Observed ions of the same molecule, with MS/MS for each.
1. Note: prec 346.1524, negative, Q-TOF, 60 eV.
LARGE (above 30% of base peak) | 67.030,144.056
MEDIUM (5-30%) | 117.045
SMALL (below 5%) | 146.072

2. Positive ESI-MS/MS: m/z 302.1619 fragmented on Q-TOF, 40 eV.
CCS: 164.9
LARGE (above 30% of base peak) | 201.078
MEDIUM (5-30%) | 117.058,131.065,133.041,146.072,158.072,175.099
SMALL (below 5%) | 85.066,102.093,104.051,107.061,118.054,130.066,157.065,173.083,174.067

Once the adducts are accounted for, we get 301.1542 from 346.1524 as [M+HCOO]-, 301.1546 from 302.1619 as [M+H]+.
formula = C15H19N5O2
fragments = from the [M+HCOO]- precursor, 146.072 C8H8N3-; 144.056 C8H6N3-; 117.045 C7H5N2-; 67.030 C3H3N2-
smiles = O=C(NCc1ccnc(-n2cccn2)c1)NCC1CCOC1
